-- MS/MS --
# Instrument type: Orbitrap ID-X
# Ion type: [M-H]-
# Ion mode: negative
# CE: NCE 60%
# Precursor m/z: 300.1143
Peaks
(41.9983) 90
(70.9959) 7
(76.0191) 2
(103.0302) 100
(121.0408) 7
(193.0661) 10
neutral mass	301.1215
candidate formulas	C19H15N3O (+0.2 ppm), C13H20ClF4N (-1.5 ppm), C11H25ClNO4P (+2.0 ppm), C9H24N3O4PS (-3.1 ppm), C10H21ClFN3O4 (+3.7 ppm); 18 CHNOPSFCl formulas within 5 ppm
formula	C19H15N3O
fragments	121.0408 C6H5N2O-, 103.0302 C6H3N2-, 41.9983 CNO-
smiles	O=C(NN=Cc1ccc2c3c(cccc13)CC2)c1cccnc1
